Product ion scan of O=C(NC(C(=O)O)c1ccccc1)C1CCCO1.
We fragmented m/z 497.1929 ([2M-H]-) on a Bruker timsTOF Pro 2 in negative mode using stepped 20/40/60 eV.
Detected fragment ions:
132.046[2] C8H6NO-, 148.077[7] C9H10NO-, 162.056[2] C9H8NO2-, 174.092[8] C11H12NO-, 176.072[50] C10H10NO2-, 204.103[100] C12H14NO2-, 248.093[44] C13H14NO4-
